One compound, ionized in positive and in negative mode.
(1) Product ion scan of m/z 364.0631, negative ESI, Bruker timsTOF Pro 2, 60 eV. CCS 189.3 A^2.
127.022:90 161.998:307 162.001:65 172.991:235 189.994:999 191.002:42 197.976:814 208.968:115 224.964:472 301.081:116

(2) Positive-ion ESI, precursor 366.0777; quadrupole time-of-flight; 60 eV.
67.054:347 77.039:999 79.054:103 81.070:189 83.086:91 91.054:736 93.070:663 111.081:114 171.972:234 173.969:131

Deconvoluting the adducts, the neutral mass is 365.0704 from 364.0631 as [M-H]-, 365.0704 from 366.0777 as [M+H]+.
What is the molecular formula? C17H17Cl2N3O2
Peak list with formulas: from the [M-H]- precursor, 208.968 C9H3Cl2N2-; 172.991 C9H2ClN2-
Which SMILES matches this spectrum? CC1(C(=O)Nc2cnn(-c3ccc(Cl)cc3Cl)c2)CC2CCC1O2
Library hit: N-[1-(2,4-dichlorophenyl)-1H-pyrazol-4-yl]-2-methyl-7-oxabicyclo[2.2.1]heptane-2-carboxamide
